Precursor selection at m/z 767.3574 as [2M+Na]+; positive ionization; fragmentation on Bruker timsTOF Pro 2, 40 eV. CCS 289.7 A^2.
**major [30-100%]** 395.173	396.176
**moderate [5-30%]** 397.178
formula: C24H24N2O2
fragments: 395.173 C24H24N2NaO2+
